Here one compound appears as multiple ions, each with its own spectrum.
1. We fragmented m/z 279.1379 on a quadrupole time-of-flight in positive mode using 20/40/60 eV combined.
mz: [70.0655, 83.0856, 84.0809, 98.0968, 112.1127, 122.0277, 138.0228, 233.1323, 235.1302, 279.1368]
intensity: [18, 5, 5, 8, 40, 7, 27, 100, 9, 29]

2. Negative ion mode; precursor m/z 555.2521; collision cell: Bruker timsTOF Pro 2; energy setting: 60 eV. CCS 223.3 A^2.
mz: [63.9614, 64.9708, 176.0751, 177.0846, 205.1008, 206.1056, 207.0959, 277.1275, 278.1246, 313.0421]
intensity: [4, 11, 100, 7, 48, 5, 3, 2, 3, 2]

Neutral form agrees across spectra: 278.1306 from 279.1379 as [M+H]+, 278.1297 from 555.2521 as [2M-H]-.
FORMULA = C11H22N2O4S
FRAGMENTS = from the [M+H]+ precursor, 233.1323 C10H21N2O2S+; 138.0228 C3H8NO3S+; 112.1127 C7H14N+; 98.0968 C6H12N+; 70.0655 C4H8N+
SMILES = CCC1CCN(S(=O)(=O)N(C)C(C)C(=O)O)CC1
